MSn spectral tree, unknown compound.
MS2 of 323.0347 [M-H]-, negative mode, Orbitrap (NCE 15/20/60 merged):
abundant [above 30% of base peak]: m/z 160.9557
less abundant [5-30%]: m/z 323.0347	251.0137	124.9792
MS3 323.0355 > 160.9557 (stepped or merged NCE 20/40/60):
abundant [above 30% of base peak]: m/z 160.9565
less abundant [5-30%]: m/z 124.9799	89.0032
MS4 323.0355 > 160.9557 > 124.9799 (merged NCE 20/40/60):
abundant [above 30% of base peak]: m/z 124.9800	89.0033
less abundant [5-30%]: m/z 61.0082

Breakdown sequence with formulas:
C15H13Cl2N2O2- -(C9H10N2O)-> C6H3Cl2O- -(ClH)-> C6H2ClO-
Formula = C15H14Cl2N2O2
Smiles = N(Cc1ccncc1)C(=O)C(C)Oc1ccc(Cl)cc1Cl
